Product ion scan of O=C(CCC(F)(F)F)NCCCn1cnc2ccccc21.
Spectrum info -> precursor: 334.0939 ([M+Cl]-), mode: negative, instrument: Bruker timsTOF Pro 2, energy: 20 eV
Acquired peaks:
strong (>30%): 334.0926 278.1111 258.1044
medium (5-30%): 298.1184 211.0853
weak (<5%): 145.0490
Ion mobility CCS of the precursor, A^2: 174.8
